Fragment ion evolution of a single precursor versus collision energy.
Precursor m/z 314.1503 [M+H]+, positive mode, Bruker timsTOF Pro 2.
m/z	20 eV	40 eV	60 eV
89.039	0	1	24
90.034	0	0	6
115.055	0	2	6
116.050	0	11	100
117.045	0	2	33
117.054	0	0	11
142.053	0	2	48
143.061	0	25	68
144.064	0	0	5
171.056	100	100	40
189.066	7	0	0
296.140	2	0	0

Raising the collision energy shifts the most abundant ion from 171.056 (C10H7N2O+) to 116.050 (C8H6N+).
Q: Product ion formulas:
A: 171.056 C10H7N2O+; 143.061 C9H7N2+; 142.053 C9H6N2+; 116.050 C8H6N+; 89.039 C7H5+
Q: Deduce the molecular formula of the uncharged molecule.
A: C17H19N3O3
Q: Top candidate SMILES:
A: CC(CN(C(=O)c1ccc(-n2cccn2)cc1)C1CC1)C(=O)O
Q: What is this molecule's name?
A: 3-{N-cyclopropyl-1-[4-(1H-pyrazol-1-yl)phenyl]formamido}-2-methylpropanoic acid
